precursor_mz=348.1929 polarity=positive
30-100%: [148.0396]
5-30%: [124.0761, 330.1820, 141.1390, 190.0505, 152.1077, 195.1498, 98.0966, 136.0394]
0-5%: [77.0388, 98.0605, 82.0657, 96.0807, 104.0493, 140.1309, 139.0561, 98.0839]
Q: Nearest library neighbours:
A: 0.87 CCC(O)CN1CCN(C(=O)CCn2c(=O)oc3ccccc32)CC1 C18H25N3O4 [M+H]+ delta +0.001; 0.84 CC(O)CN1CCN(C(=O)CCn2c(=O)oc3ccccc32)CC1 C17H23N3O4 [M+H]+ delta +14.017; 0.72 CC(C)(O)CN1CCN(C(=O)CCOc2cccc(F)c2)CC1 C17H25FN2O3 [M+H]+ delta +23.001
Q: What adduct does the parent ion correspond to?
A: [M+H]+
Q: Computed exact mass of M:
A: 347.1845
Q: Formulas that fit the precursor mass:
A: C10H27ClFN7O3 (+2.4 ppm), C18H25N3O4 (+3.2 ppm), C16H22FN7O (-3.9 ppm), C13H26ClN7O2 (+5.7 ppm), C12H26N7O3P (+6.2 ppm); 34 CHNOPSFCl formulas within 10 ppm
Q: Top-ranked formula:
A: C18H25N3O4
Q: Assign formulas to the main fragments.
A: 330.1820 C18H24N3O3+, 195.1498 C11H19N2O+, 190.0505 C10H8NO3+, 152.1077 C9H14NO+, 148.0396 C8H6NO2+, 141.1390 C8H17N2+, 124.0761 C7H10NO+, 98.0966 C6H12N+
Q: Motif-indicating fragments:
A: 77.0388 = phenyl
Q: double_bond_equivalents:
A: 8
Q: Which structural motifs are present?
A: amide, alcohol, tertiary amine, benzene ring, piperazine
Q: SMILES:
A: CC(C)(O)CN1CCN(C(=O)CCn2c(=O)oc3ccccc32)CC1
Q: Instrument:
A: Bruker timsTOF Pro 2
Q: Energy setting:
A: 40 eV
Q: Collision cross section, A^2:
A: 178.6
